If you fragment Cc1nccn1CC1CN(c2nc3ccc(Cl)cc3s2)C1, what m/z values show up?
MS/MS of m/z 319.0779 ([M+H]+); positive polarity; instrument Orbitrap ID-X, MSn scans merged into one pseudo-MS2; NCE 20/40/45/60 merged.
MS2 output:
41.039 (4%)
55.054 (3%)
67.041 (4%)
80.049 (2%)
82.065 (17%)
83.060 (3%)
94.065 (3%)
95.060 (9%)
123.091 (94%)
135.092 (7%)
169.982 (3%)
196.993 (6%)
237.025 (6%)
319.078 (100%)
